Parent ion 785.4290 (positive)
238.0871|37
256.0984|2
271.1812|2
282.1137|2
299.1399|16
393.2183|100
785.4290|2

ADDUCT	[2M+H]+
NEUTRAL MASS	392.2100
FORMULA	C24H28N2O3
PRECURSOR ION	C48H57N4O6+
SMILES	Cc1ccc(C(=O)N2CCOC3(CCCCC3)C2)cc1NC(=O)c1ccccc1
INSTRUMENT	Bruker timsTOF Pro 2
COLLISION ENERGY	20/40/60 eV combined
CCS	280.2
